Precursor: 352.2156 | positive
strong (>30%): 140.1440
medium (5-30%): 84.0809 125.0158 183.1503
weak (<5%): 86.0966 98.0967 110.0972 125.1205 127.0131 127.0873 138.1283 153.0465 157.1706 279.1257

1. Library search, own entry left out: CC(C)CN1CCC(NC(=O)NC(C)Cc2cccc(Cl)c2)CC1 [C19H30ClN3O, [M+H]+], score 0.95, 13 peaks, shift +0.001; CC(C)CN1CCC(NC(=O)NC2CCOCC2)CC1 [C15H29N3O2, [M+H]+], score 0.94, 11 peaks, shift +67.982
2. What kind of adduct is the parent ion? [M+H]+
3. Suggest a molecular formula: C19H30ClN3O
4. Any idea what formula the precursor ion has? C19H31ClN3O+
5. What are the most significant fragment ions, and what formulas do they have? 183.1503 C10H19N2O+; 140.1440 C9H18N+; 125.0158 C7H6Cl+; 98.0967 C6H12N+; 84.0809 C5H10N+
6. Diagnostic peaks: 125.0158 = chlorobenzyl, 84.0809 = tetrahydropyridinium (piperidine type)
7. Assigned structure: CC(C)CN1CCC(NC(=O)NC(C)Cc2ccc(Cl)cc2)CC1
8. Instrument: Bruker timsTOF Pro 2
9. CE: 40 eV
10. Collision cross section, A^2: 180.7
